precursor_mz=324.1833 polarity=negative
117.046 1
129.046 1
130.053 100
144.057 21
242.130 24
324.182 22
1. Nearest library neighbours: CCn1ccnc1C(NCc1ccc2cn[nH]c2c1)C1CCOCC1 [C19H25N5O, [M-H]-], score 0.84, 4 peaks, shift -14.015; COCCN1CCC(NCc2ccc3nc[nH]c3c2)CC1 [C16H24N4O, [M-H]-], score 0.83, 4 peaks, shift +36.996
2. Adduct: [M-H]-
3. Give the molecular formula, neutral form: C18H23N5O
4. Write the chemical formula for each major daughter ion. 242.130 C14H16N3O-; 144.057 C8H6N3-; 130.053 C8H6N2-
5. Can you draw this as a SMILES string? Cn1ccnc1C(NCc1ccc2cn[nH]c2c1)C1CCOCC1
6. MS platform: Bruker timsTOF Pro 2
7. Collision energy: 40 eV
8. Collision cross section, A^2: 180.7
